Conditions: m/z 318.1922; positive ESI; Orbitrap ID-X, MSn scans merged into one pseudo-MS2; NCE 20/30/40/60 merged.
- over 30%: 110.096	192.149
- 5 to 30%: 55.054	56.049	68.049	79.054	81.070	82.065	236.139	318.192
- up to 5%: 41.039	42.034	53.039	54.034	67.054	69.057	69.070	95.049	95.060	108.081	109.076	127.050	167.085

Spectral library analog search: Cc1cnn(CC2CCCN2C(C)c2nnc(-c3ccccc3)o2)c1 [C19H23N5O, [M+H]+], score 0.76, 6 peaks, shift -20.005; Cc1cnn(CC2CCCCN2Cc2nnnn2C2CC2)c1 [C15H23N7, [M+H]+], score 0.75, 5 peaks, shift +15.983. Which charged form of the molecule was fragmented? [M+H]+. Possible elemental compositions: C16H31NOS2 (+0.7 ppm), C16H23N5O2 (-0.8 ppm), C15H27NO6 (+3.4 ppm), C11H26F3N5S (-3.7 ppm); 9 CHNOPSFCl formulas within 5 ppm. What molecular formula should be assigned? C16H23N5O2. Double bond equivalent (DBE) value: 8. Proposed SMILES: COc1cnc(OC2CCN(CCn3cc(C)cn3)CC2)nc1.
